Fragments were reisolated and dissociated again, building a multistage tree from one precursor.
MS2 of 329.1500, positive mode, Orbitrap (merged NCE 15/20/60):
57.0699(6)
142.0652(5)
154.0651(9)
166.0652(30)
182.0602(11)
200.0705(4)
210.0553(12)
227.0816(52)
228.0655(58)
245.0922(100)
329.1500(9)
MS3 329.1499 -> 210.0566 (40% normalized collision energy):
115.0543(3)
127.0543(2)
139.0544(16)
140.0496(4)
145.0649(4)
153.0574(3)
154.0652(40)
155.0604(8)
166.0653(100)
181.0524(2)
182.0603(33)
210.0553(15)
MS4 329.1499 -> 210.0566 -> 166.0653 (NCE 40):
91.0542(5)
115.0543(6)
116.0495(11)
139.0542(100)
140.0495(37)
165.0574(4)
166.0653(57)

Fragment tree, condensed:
C18H21N2O4+ -(C5H13NO2)-> C13H8NO2+ -(CO2)-> C12H8N+
Adduct	[M+H]+
Formula	C18H20N2O4
Smiles	c1(C(O)c2ccccc2)cc(=O)c(C(N)=O)cn1C(=O)CC(C)C
